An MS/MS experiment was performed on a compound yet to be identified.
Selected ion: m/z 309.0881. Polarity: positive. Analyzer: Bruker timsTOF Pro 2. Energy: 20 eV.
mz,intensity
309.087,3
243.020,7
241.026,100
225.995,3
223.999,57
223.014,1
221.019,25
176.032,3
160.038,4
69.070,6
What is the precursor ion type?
[M+H]+
The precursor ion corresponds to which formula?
C12H16F3N2O2S+
What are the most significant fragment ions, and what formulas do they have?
243.020 C10H6F3N2S+, 241.026 C7H8F3N2O2S+, 223.999 C7H5F3NO2S+, 221.019 C7H7F2N2O2S+, 69.070 C5H9+
The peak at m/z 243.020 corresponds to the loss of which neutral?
C2H10O2
Formula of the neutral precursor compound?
C12H15F3N2O2S
Rings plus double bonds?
5
Proper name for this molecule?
4-(cyclopentylamino)-3-(trifluoromethyl)benzene-1-sulfonamide
Enter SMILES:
O=S(N)(=O)c1ccc(NC2CCCC2)c(C(F)(F)F)c1
